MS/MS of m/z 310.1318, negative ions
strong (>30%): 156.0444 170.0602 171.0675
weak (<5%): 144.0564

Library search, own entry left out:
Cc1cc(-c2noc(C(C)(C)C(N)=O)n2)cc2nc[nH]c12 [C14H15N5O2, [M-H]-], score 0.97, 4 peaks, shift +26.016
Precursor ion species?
[M-H]-
Neutral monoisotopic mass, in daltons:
311.1382
Molecular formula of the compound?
C16H17N5O2
Deduced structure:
Cc1cc(-c2noc(CC(=O)NCC3CC3)n2)cc2nc[nH]c12
MS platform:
Bruker timsTOF Pro 2
Energy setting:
40 eV
CCS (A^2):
179.3
